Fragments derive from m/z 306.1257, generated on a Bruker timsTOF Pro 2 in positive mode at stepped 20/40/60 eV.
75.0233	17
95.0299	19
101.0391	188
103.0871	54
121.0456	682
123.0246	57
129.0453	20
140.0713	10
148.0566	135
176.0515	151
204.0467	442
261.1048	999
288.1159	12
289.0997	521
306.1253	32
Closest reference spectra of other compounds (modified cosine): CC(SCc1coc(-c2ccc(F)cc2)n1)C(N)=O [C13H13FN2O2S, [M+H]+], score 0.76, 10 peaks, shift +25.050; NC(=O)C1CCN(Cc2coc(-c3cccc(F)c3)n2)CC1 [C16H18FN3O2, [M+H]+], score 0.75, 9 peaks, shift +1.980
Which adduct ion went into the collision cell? [M+H]+
Assigned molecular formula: C15H16FN3O3
In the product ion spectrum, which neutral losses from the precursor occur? H3N (ammonia) to 289.0997, CH3NO (formamide (or NH3 + CO)) to 261.1048
functional_groups: amide, benzene ring, aryl fluoride
Predicted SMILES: CCN(CC(N)=O)C(=O)Cc1coc(-c2ccc(F)cc2)n1
